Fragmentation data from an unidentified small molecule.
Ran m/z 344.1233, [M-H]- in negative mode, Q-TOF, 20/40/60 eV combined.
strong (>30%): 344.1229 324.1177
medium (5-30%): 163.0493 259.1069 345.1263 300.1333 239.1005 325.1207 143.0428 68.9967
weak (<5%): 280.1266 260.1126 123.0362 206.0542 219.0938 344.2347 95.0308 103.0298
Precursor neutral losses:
FH (hydrogen fluoride) to 324.1177; CO2 (carbon dioxide) to 300.1333
What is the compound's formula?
C15H18F3N3O3
What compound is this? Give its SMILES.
Cc1nn(CC(F)(F)F)cc1C(=O)N1CCC2(CC1)CC2C(=O)O
